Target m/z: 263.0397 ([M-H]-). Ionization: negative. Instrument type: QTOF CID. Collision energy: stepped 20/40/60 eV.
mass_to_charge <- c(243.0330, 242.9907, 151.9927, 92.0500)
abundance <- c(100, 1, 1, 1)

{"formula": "C13H10ClFN2O", "groups": "amide, benzene ring, pyridine, aryl fluoride, aryl chloride", "smiles": "Cc1ccc(C(=O)Nc2cccc(Cl)c2F)cn1"}
